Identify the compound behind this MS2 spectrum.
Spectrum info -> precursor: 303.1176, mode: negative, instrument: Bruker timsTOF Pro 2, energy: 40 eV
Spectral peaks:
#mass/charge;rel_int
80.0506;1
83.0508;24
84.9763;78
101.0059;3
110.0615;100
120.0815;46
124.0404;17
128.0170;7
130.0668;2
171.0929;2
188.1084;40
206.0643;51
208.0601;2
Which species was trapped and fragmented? [M-H]-. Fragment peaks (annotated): 206.0643 C11H12NOS-; 188.1084 C12H14NO-; 128.0170 C5H6NOS-; 124.0404 C6H6NO2-; 120.0815 C8H10N-; 110.0615 C6H8NO-; 84.9763 C3HOS-; 83.0508 C5H7O-. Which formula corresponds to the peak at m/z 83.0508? C5H7O-. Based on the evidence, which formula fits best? C16H20N2O2S. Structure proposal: Cc1ccc(NC(=O)C2CSCN2C(=O)C2CC2)c(C)c1.
